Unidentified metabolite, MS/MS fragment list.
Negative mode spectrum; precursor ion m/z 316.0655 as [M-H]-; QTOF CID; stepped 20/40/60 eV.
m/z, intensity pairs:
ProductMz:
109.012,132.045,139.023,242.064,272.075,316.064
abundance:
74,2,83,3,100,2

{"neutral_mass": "317.0722", "precursor_ion": "C16H14NO4S-", "fragments": "272.075 C15H14NO2S-; 139.023 C7H7OS-; 109.012 C6H5S-", "neutral_losses": "CO2 (carbon dioxide) to 272.075", "formula": "C16H15NO4S", "rdbe": "10", "groups": "carboxylic acid; amide; benzene ring; thiophene", "name": "2-(2-{4H,6H,7H-thieno[3,2-c]pyran-2-amido}phenyl)acetic acid", "smiles": "O=C(O)Cc1ccccc1NC(=O)c1cc2c(s1)CCOC2"}
